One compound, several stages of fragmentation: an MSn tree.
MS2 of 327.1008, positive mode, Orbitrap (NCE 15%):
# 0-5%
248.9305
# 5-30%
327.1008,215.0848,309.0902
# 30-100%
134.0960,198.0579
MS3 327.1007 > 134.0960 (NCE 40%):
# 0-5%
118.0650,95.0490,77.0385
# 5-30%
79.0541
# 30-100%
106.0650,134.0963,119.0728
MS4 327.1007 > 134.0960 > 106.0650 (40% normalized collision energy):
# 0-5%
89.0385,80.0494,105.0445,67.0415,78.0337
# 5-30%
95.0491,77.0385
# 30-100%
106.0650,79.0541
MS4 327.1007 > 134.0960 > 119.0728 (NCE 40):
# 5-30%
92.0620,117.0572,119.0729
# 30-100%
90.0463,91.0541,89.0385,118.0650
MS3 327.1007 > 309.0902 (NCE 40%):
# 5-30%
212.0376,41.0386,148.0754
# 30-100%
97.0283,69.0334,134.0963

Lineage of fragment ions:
C14H19N2O5S+ -(H2O)-> C14H17N2O4S+
ADDUCT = [M+H]+
FORMULA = C14H18N2O5S
SMILES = CCNS(=O)(=O)c1ccc(CNC(=O)C2(C(=O)O)CC2)cc1
